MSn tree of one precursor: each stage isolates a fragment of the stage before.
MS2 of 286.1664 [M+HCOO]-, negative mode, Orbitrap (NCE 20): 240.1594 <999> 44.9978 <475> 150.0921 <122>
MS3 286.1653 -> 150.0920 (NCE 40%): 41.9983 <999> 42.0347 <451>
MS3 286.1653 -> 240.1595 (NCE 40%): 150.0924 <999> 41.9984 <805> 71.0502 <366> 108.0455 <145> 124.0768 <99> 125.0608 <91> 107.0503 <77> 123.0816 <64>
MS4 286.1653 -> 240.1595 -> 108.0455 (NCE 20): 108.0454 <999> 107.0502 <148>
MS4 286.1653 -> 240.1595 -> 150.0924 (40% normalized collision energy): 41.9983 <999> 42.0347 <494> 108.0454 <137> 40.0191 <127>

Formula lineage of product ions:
C14H24NO5- -(C5H12O4)-> C9H12NO-
C14H24NO5- -(CH2O2)-> C13H22NO3- -(C7H16O2)-> C6H6NO-
C14H24NO5- -(CH2O2)-> C13H22NO3- -(C4H10O2)-> C9H12NO-
Question: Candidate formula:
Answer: C13H23NO3
Question: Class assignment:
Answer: Fatty amides
Question: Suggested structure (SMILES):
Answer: C(=CC)C=C(C)C(=O)NC(CO)C(C)(O)CC
